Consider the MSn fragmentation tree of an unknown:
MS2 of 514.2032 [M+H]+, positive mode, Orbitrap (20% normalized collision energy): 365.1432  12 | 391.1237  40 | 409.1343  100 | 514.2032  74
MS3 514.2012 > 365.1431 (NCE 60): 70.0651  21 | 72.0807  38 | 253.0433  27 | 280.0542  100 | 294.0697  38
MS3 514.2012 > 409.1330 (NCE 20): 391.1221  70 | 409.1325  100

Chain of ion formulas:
C27H28N7O2S+ -(C7H7N3O)-> C20H21N4OS+
formula	C27H27N7O2S
class	Organoheterocyclic compounds > Diazanaphthalenes > Naphthyridines
smiles	Cc1cnc(CNC(=O)c2c(=O)c3ccc(N4CCCN(C)CC4)nc3n3c2sc2ccccc23)cn1
